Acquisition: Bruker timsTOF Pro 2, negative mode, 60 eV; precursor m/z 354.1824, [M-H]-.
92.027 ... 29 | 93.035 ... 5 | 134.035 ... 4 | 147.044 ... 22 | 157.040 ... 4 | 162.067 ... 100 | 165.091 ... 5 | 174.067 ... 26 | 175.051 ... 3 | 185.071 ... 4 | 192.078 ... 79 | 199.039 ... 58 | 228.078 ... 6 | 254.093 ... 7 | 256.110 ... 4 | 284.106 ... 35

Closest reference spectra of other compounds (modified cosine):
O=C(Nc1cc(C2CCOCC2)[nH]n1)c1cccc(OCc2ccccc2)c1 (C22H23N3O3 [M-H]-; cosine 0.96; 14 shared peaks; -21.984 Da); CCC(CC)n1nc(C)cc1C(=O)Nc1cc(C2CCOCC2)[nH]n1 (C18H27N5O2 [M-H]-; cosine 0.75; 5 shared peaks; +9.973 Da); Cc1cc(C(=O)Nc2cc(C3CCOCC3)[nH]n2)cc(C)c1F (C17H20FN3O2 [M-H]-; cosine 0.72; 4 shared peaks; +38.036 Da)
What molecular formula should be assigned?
C20H25N3O3
Annotated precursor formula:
C20H24N3O3-
Exercise: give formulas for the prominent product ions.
284.106 C15H14N3O3-; 192.078 C9H10N3O2-; 162.067 C8H8N3O-
Total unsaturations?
10
Top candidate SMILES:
C(C)(C)=CCOc1cccc(C(=O)Nc2cc(C3CCOCC3)[nH]n2)c1
